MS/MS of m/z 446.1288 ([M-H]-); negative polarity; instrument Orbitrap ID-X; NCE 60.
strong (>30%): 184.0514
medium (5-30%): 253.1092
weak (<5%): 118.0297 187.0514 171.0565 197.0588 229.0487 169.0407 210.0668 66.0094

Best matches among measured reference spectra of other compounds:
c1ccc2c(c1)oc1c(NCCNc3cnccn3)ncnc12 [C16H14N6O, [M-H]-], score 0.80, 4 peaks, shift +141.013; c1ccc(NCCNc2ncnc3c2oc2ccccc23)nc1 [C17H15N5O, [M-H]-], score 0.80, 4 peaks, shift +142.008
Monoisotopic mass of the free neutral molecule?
447.1365
Formulas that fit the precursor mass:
C23H21N5O3S (-1.0 ppm), C11H21F3N9O5P (+1.2 ppm), C24H22N3O4P (+2.9 ppm), C10H26ClF4N9S2 (-3.7 ppm); 120 CHNOPSFCl formulas within 5 ppm
Provide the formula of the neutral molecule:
C23H21N5O3S
Q: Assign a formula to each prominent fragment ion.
253.1092 C14H13N4O-; 184.0514 C10H6N3O-
Neutral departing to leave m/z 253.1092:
C9H7NO2S
What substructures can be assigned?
benzene ring, piperazine, furan, pyrimidine
Tentative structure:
S=C(NCc1ccc2c(c1)OCO2)N1CCN(c2ncnc3c2oc2ccccc23)CC1
Name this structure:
Amuvatinib
